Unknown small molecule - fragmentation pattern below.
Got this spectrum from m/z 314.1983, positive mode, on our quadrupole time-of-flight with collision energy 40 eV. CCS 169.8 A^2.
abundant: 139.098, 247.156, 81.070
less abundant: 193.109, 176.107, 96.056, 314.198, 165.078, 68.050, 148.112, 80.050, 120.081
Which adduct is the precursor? [M+H]+
Composition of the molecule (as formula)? C17H23N5O
Please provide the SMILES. Cc1nnc2n1CCN(C(=O)C1CCC(n3cccc3)CC1)C2
